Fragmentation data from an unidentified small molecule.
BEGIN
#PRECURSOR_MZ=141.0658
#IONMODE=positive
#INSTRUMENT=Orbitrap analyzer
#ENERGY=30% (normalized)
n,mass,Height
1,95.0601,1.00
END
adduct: [M+H]+
formula: C6H8N2O2
smiles: Cn1ccc(CC(=O)O)n1
